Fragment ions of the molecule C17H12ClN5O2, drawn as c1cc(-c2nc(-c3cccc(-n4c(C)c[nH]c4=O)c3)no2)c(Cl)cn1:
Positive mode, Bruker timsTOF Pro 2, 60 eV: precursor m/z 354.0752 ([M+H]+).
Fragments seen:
| m/z | rel. int. |
|---|---|
| 76.019 | 13 |
| 84.984 | 69 |
| 111.995 | 100 |
| 129.045 | 2 |
| 139.990 | 29 |
| 143.061 | 3 |
| 170.072 | 5 |
